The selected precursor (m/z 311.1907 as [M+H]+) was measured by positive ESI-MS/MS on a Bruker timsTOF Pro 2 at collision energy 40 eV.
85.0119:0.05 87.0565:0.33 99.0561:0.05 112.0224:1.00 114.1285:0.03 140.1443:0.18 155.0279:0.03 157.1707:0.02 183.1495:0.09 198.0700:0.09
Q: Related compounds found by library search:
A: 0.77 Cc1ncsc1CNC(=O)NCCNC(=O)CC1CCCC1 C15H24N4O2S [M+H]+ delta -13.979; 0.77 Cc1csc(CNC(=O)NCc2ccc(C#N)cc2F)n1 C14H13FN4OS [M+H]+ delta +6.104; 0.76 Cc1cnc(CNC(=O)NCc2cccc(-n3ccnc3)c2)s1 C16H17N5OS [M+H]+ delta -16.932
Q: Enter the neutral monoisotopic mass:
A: 310.1827
Q: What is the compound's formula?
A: C15H26N4OS
Q: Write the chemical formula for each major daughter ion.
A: 198.0700 C8H12N3OS+, 183.1495 C10H19N2O+, 140.1443 C9H18N+, 112.0224 C5H6NS+, 99.0561 C4H7N2O+, 87.0565 C3H7N2O+
Q: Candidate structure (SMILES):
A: CCC1CCCCN1CCNC(=O)NCc1scnc1C
